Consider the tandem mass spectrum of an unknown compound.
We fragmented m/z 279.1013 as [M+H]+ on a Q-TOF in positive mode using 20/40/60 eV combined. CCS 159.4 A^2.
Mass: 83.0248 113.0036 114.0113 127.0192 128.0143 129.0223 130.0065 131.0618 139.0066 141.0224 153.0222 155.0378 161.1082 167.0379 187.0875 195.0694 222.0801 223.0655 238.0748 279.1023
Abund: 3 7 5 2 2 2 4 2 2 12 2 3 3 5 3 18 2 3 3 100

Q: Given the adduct [M+H]+, what is the neutral mass? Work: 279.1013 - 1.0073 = 278.0940 Da.
formula_candidates=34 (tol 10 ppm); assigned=C13H15ClN4O; error=+2.1 ppm; rdbe=8
Subformula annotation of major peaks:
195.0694 C10H12ClN2+, loss of C3H4N2O
167.0379 C8H8ClN2+, loss of C5H8N2O
155.0378 C7H8ClN2+, loss of C6H8N2O
141.0224 C6H6ClN2+, loss of C7H10N2O
114.0113 C5H5ClN+, loss of C8H11N3O
Q: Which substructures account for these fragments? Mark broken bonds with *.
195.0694 *C1CCCN(c2ccncc2Cl)C1
114.0113 *c1ccncc1Cl
We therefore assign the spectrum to Cc1noc(C2CCCN(c3ccncc3Cl)C2)n1, a compound of formula C13H15ClN4O.
